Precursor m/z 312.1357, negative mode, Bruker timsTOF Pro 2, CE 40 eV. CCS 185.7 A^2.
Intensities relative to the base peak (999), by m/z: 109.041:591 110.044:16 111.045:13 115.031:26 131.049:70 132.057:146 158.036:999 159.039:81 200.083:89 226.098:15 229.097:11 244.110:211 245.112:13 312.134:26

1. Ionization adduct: [M-H]-
2. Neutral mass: 313.1426
3. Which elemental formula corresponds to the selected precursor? C17H18N3O3-
4. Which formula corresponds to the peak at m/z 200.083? C11H10N3O-
5. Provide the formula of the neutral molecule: C17H19N3O3
6. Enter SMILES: O=C(Nc1cccc(-c2noc(C3CC3)n2)c1)C1CCOCC1
